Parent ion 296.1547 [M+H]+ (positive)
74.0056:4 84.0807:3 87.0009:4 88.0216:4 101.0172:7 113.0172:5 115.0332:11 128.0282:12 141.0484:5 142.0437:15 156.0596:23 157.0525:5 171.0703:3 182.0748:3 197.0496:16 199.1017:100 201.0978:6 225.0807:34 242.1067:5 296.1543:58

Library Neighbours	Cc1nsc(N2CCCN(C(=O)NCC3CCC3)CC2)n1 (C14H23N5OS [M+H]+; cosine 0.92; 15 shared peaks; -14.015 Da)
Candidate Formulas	C13H21N5OS (+2.5 ppm), C10H19F6N3 (-3.0 ppm), C9H21N5O6 (-6.0 ppm); 19 CHNOPSFCl formulas within 10 ppm
Formula	C13H21N5OS
Fragments	225.0807 C9H13N4OS+, 199.1017 C8H15N4S+, 156.0596 C6H10N3S+
Groups	urea
Smiles	Cc1nsc(N2CCCN(C(=O)NCC3CC3)CC2)n1
Instrument	Bruker timsTOF Pro 2
Collision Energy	20/40/60 eV combined
Ccs	162.8
